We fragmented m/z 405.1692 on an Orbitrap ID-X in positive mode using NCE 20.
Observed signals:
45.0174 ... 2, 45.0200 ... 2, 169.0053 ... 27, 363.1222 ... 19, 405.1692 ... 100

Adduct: [M+H]+
Neutral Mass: 404.1615
Precursor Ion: C20H26ClN4O3+
Fragments: 363.1222 C17H20ClN4O3+; 169.0053 C8H6ClO2+
Neutral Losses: C3H6 (propene) to 363.1222
Formula: C20H25ClN4O3
Rdbe: 10
Groups: amide; methoxy; aniline nitrogen; benzene ring; piperazine; pyrimidine; aryl chloride
Smiles: C(=O)(c1cc(Cl)ccc1OC)N1CCN(c2cc(OCCC)nc(C)n2)CC1
